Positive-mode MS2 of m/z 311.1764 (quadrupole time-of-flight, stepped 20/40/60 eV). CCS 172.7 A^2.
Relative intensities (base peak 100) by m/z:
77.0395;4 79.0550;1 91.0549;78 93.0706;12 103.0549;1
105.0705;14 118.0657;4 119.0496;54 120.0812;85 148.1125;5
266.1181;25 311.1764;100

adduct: [M+H]+
formula: C19H22N2O2
fragments: 266.1181 C17H16NO2+, 120.0812 C8H10N+, 119.0496 C8H7O+, 105.0705 C8H9+, 91.0549 C7H7+
diagnostic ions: 91.0549 = benzyl/tropylium; 77.0395 = phenyl
smiles: CN(C)Cc1ccccc1CNC(=O)C1COc2ccccc21
